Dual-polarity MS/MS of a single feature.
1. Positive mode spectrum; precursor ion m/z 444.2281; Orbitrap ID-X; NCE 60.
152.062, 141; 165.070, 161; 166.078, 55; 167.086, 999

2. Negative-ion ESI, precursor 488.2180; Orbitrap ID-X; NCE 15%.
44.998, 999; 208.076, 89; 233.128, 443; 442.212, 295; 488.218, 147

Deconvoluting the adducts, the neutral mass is 443.2208 from 444.2281 as [M+H]+; 443.2198 from 488.2180 as [M+HCOO]-.
Formula: C27H29N3O3
Fragments: from the [M+HCOO]- precursor, 442.212 C27H28N3O3-
Smiles: C1(CNC(=O)NC(c2ccccc2)c2ccccc2)CC(=O)N(c2ccc(OCC)cc2)C1
